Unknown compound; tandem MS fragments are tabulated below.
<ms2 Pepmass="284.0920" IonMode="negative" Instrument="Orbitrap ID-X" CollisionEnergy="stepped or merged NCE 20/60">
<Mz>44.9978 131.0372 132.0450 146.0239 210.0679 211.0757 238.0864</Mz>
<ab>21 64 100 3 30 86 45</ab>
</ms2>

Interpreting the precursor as [M+HCOO]- gives M = 284.0920 - 44.9982, i.e. 239.0938 Da.
Note: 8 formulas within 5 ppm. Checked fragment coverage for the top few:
C10H14ClN5 +0.1 ppm, 87%
C8H10FN7O +3.0 ppm, 87%
C15H13NO2 -3.5 ppm, 100%
C6H15FN5O2P -3.9 ppm, 100%
Candidate C15H13NO2 preferred (-3.5 ppm, RDBE 10); candidates such as C6H15FN5O2P achieve the same coverage only with more heteroatom kinds.
Going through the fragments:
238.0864 C15H12NO2-, loss of formic acid from the adduct (CH2O2)
211.0757 C14H11O2-, loss of C2H3NO2
132.0450 C8H6NO-, loss of C8H8O3
131.0372 C8H5NO-, loss of C8H9O3
For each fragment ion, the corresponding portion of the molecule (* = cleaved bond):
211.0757 *C(Cc1ccc(O)cc1)c1ccc(O)cc1
132.0450 *C(C#N)c1ccc(O)cc1
131.0372 *C(C#N)c1ccc(O)cc1
Everything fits N#CC(Cc1ccc(O)cc1)c1ccc(O)cc1, a C15H13NO2 molecule.
State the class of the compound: Stilbenes
